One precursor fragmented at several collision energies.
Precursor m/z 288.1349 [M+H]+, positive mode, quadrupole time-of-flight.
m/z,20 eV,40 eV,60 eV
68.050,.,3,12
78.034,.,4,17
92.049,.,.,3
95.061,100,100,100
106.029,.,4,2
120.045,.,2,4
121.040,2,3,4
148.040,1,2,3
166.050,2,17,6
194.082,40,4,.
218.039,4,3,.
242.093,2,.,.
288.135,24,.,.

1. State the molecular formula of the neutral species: C15H17N3O3
2. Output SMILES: c1(C)c(C(=O)Nc2cccnc2)[nH]c(C)c1C(=O)OCC
